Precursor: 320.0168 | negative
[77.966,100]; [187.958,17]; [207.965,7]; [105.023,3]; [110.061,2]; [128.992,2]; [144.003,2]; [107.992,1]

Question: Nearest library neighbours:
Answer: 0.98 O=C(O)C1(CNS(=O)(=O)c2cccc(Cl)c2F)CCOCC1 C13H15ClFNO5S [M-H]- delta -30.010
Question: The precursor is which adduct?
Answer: [M-H]-
Question: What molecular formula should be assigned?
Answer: C12H13ClFNO4S
Question: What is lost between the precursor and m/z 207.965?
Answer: C6H8O2
Question: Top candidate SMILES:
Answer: O=C(O)C1CCC(NS(=O)(=O)c2cccc(Cl)c2F)C1
Question: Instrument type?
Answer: Bruker timsTOF Pro 2
Question: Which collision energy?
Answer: 60 eV
Question: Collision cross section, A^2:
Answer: 165.0
